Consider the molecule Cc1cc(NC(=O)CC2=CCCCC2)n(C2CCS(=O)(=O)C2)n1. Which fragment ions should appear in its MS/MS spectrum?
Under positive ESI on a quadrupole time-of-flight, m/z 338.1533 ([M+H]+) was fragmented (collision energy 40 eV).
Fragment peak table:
strong (>30%): 124.0507 119.0164 242.0598 98.0718 216.0805 95.0862 186.0670
medium (5-30%): 220.1449 202.1345
weak (<5%): 93.0707 145.0412 123.0805 96.0559
Collision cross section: 180.9
